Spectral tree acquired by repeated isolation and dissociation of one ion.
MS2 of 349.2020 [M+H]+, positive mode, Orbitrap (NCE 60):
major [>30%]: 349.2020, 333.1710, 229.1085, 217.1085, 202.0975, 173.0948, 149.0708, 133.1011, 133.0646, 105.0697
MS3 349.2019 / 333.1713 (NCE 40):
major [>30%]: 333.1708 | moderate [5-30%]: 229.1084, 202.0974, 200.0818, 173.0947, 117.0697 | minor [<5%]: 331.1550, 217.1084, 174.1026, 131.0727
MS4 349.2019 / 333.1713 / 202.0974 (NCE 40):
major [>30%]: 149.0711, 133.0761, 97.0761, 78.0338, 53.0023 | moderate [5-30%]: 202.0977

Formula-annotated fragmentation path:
C21H25N4O+, minus CH4 gives C20H21N4O+, minus C9H9N gives C11H12N3O+
Which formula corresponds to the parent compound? C21H24N4O. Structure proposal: Cc1cc(C)n(-c2ccc(C(=O)NCc3ccc(C(C)C)cc3)cn2)n1. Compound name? 6-(3,5-DIMETHYL-1H-PYRAZOL-1-YL)-N-{[4-(PROPAN-2-YL)PHENYL]METHYL}PYRIDINE-3-CARBOXAMIDE.
